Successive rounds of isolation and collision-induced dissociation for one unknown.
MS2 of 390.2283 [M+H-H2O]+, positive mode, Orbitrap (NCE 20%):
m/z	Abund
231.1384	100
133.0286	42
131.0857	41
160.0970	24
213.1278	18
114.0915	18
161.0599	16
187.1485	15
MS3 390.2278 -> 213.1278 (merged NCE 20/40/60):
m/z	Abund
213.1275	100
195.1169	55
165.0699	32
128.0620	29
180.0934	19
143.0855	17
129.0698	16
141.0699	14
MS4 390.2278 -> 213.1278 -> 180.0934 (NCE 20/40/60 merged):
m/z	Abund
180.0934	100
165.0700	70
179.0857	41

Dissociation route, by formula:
C22H32NO5+ -(C7H15NO4)-> C15H17O+ -(CH5O)-> C14H12+
FORMULA	C22H33NO6
CLASS	Naphthofurans
NP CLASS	Terpenoids; Sesquiterpenoids; Drimane sesquiterpenoids
SMILES	CC(=O)NC(C(=O)OC1CCC(C)(C)C2CC=C3C(=O)OCC3(O)C12C)C(C)C
NAME	Berkedrimane B
REPORTED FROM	Penicillium solitum
